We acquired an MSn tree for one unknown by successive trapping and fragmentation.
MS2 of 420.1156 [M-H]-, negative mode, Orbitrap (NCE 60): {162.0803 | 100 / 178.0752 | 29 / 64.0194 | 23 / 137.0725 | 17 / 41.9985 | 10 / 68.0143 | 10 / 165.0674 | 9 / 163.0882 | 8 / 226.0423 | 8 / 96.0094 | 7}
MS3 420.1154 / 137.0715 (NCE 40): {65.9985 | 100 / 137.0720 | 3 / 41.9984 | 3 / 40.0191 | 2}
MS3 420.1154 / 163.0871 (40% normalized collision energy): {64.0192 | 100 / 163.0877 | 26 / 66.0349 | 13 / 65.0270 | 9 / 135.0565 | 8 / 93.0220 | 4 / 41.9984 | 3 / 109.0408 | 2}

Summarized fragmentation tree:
C20H23ClN3O3S-, minus C13H14ClNO2S gives C7H9N2O-
C20H23ClN3O3S-, minus C11H12ClNO2S gives C9H11N2O-
Candidate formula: C20H24ClN3O3S. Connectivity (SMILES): O=C(c1cc(S(=O)(=O)N2CCCC2Cc2ccccc2Cl)c[nH]1)N1CCCC1.
